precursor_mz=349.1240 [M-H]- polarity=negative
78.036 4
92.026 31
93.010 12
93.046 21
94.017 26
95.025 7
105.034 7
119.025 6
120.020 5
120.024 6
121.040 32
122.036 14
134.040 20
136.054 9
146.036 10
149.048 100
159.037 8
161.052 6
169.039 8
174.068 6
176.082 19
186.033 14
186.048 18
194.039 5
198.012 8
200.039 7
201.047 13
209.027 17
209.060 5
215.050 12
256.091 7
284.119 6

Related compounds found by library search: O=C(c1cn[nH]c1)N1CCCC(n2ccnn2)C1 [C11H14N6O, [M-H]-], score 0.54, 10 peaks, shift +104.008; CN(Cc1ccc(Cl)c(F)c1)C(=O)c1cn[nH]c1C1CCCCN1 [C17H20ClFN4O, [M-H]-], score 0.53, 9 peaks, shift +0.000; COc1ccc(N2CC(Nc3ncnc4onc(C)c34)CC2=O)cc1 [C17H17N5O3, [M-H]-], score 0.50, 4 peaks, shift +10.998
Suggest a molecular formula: C17H20ClFN4O
What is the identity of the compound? N-[(2-chloro-4-fluorophenyl)methyl]-N-methyl-5-(piperidin-2-yl)-1H-pyrazole-4-carboxamide
Compound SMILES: CN(Cc1ccc(F)cc1Cl)C(=O)c1cn[nH]c1C1CCCCN1
Instrument: Bruker timsTOF Pro 2
Energy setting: 60 eV
CCS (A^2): 184.8
